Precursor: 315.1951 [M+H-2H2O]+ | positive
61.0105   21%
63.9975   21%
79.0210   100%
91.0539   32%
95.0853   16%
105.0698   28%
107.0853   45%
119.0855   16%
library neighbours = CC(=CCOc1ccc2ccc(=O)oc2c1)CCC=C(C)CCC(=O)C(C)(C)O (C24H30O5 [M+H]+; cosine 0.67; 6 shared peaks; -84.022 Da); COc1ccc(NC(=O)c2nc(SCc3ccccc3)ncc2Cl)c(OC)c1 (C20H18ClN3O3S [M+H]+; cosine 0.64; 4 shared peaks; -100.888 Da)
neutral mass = 350.2093
formula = C20H30O5
precursor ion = C20H27O3+
class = Prenol lipids / Diterpenoids
np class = Terpenoids / Diterpenoids
groups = ketone; alcohol
smiles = C=C1C(=O)C23C(O)CC4C(C)(C)CCC(O)C4(CO)C2CCC1C3O
name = kamebakaurin
instrument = Orbitrap ID-X
collision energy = NCE 60
